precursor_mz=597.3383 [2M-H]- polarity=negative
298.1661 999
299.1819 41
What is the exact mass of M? 299.1733
Formula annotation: C15H25NO5
Instrument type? Bruker timsTOF Pro 2
Collision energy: 20 eV
Collision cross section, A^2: 243.2
